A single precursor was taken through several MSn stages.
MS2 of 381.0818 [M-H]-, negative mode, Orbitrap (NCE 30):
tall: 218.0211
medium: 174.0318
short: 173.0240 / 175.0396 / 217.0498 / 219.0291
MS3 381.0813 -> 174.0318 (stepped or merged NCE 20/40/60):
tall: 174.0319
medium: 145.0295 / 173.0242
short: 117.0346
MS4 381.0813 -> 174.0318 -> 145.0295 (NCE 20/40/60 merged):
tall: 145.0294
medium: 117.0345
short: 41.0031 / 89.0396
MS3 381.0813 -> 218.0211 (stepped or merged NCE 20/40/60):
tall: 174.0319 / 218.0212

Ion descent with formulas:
C17H17O10- -(C7H11O7)-> C10H6O3- -(CHO)-> C9H5O2-
C17H17O10- -(C6H11O5)-> C11H6O5-
Q: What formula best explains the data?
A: C17H18O10
Q: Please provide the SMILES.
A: O1C(CO)C(O)C(O)C(O)C1Oc1c(C(=O)O)cc(O)c2cccc(O)c12
